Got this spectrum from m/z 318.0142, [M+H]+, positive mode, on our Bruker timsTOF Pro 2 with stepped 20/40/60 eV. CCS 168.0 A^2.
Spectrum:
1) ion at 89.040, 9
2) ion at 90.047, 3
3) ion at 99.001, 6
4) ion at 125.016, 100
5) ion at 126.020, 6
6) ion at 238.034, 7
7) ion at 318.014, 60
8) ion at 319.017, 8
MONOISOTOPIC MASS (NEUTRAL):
317.0059
Candidate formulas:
C11H12ClN3O2S2 (+3.1 ppm), C5H12F4N3O2PS2 (+7.7 ppm), C7H12Cl2F3NO5 (+7.8 ppm); 78 CHNOPSFCl formulas within 10 ppm
Identify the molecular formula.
C11H12ClN3O2S2
Can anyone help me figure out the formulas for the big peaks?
125.016 C5H5N2S+; 89.040 C7H5+
If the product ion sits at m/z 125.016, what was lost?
C6H8ClNO2S
Structure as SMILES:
c1cccc(CNc2nc(C)c(S(N)(=O)=O)s2)c1Cl
